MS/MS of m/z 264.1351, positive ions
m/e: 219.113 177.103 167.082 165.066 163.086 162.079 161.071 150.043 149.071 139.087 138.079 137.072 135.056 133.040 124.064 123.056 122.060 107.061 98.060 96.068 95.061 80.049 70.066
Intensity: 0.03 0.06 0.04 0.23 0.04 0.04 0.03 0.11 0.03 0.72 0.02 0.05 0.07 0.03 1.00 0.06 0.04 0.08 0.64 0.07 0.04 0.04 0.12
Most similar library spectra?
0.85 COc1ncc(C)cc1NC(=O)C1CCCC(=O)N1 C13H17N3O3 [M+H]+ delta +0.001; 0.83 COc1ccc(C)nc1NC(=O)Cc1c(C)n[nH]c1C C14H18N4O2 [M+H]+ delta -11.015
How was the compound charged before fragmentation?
[M+H]+
Uncharged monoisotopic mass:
263.1270
What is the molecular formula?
C13H17N3O3
Major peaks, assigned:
165.066 C8H9N2O2+; 139.087 C7H11N2O+; 124.064 C6H8N2O+; 98.060 C5H8NO+; 70.066 C4H8N+
Compound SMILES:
COc1ccc(NC(=O)C2CCCC(=O)N2)c(C)n1
Which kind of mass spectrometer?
Bruker timsTOF Pro 2
Energy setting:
40 eV
CCS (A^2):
162.2
